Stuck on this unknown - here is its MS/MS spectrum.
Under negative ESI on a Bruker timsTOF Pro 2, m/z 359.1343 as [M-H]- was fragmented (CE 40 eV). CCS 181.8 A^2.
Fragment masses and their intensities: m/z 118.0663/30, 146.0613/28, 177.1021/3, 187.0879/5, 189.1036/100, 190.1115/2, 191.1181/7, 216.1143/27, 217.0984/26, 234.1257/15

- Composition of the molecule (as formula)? C15H19F3N4O3
- Connectivity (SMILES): CCNC(=O)c1ccc(C)c(NCC(=O)NC(=O)NCC(F)(F)F)c1
